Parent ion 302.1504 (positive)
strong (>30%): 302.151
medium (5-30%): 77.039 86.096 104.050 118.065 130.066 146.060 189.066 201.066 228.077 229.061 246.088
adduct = [M+H]+
neutral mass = 301.1426
candidate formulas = C8H21ClFN7O2 (+0.6 ppm), C9H19N9OS (-0.7 ppm), C16H19N3O3 (+1.6 ppm), C10H25Cl2N5O (-1.6 ppm), C9H24FN5OS2 (+8.3 ppm); 31 CHNOPSFCl formulas within 10 ppm
formula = C16H19N3O3
groups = amide; benzene ring; pyrimidine
smiles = CC(C)CNC(=O)COc1cccc(Oc2ncccn2)c1
instrument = Bruker timsTOF Pro 2
collision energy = stepped 20/40/60 eV
ccs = 167.6
